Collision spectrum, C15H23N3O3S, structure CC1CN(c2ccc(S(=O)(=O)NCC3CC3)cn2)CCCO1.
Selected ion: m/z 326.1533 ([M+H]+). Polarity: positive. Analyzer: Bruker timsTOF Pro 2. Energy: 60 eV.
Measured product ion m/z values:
moderate (5-30%): m/z 78.0351 [C5H4N+] 93.0458 [C5H5N2+] 105.0465 106.0656 107.0625 118.0555 119.0609 [C7H7N2+] 131.0612 [C8H7N2+] 146.0843 [C9H10N2+] 157.0073 [C5H5N2O2S+] 198.0341 214.0652 [C8H12N3O2S+]
intense (above 30% of base peak): m/z 106.0533 [C6H6N2+] 133.0771 [C8H9N2+] 134.0844 [C8H10N2+] 186.0339
Ion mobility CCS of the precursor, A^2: 182.7
